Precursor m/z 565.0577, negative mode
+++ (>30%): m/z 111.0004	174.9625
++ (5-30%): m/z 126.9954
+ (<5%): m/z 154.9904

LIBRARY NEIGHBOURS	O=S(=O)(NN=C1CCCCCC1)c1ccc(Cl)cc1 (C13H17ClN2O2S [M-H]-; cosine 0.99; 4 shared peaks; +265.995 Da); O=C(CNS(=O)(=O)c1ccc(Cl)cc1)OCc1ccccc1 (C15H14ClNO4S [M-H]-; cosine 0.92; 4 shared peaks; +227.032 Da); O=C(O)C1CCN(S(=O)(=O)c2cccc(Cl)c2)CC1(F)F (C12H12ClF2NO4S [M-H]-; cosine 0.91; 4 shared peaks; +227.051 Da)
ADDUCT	[M+HCOO]-
CANDIDATE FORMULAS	C20H17ClF4N4O4S (0.0 ppm), C24H17N4O6PS (-2.2 ppm), C29H8F4N4O2 (+2.2 ppm), C31H14F2O4S (+2.7 ppm), C23H18FO11P (+4.7 ppm); 338 CHNOPSFCl formulas within 5 ppm
FORMULA	C20H17ClF4N4O4S
FRAGMENTS	174.9625 C6H4ClO2S-; 111.0004 C6H4Cl-
CLASS	Oxadiazoles
SMILES	NC(=O)C(CCC(F)(F)F)N(Cc1ccc(-c2ncon2)cc1F)S(=O)(=O)c1ccc(Cl)cc1
NAME	Avagacestat
INSTRUMENT	Orbitrap ID-X
COLLISION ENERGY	NCE 60
